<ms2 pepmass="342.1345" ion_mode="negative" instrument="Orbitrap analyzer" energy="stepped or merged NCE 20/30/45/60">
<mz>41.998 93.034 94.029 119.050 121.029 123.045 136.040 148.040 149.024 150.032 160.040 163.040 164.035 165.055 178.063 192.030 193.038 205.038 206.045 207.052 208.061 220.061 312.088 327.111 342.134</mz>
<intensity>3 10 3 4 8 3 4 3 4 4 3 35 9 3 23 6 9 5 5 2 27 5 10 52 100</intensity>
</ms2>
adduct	[M-H]-
neutral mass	343.1420
formula	C19H21NO5
precursor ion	C19H20NO5-
smiles	C(=CC(=O)NCCc1ccc(O)cc1)c1cc(OC)c(O)c(OC)c1
name	N-Trans-Sinapoyltyramine
